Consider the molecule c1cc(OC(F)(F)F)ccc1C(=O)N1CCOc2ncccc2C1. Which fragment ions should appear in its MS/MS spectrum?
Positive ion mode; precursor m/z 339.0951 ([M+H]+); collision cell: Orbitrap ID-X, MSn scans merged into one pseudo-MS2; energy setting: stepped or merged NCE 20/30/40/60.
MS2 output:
[339.0949, 12] = C16H14F3N2O3+;[232.0580, 5] = C10H9F3NO2+;[189.0157, 66] = C8H4F3O2+;[179.0311, 3];[123.0350, 17];[113.0395, 19];[108.0442, 100] = C6H6NO+;[96.0442, 10] = C5H6NO+;[95.0290, 6];[92.0255, 3] = C6H4O+;[80.0493, 55] = C5H6N+;[75.0228, 22] = C6H3+;[68.9945, 4] = CF3+;[53.0385, 41];[51.0229, 4]
